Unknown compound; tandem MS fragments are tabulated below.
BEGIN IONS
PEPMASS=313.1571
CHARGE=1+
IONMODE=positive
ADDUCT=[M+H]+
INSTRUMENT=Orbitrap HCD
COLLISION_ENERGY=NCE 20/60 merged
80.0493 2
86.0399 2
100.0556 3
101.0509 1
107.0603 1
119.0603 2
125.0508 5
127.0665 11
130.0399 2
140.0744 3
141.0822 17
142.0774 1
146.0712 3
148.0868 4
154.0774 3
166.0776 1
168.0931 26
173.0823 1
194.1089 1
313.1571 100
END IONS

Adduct [M+H]+ -> M = 313.1571 - 1.0073 = 312.1498 Da
A 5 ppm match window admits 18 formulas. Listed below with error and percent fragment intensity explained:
C16H17FN6 -0.2 ppm, 100%
C8H21FN8O2S +1.9 ppm, 45%
C13H18F2N6O -3.8 ppm, 100%
C15H21FN2O4 +4.1 ppm, 53%
C13H23F3N2OS +4.8 ppm, 43%
Candidate C16H17FN6 preferred (-0.2 ppm, RDBE 11); candidates such as C13H18F2N6O achieve the same coverage only with more heteroatom kinds.
Consistent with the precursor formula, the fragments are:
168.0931 C8H11FN3+, loss of C8H7N3
148.0868 C8H10N3+, loss of C8H8FN3
146.0712 C8H8N3+, loss of C8H10FN3
127.0665 C6H8FN2+, loss of C10H10N4
125.0508 C6H6FN2+, loss of C10H12N4
Compound: 5-[4-(5-fluoro-2,6-dimethylpyrimidin-4-yl)piperazin-1-yl]pyridine-2-carbonitrile. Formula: C16H17FN6. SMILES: Cc1nc(C)c(F)c(N2CCN(c3ccc(C#N)nc3)CC2)n1.
